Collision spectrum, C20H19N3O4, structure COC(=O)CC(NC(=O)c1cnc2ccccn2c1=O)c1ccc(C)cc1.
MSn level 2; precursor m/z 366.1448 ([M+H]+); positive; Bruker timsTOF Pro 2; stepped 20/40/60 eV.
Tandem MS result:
mz: 135.081, 173.035, 366.145, 190.062, 78.034, 105.045, 91.054, 119.050, 177.092, 105.070, 147.056, 192.102
Relative: 100, 56, 23, 19, 14, 12, 11, 5, 5, 4, 4, 3
assignment: C9H11O+, C9H5N2O2+, C20H20N3O4+, C9H8N3O2+, -, -, C7H7+, -, C11H13O2+, C8H9+, C8H7N2O+, C11H14NO2+
